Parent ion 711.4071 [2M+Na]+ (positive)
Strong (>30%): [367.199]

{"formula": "C20H28N2O3", "precursor_ion": "C40H56N4NaO6+", "instrument": "Bruker timsTOF Pro 2", "collision_energy": "60 eV", "ccs": "262.8"}
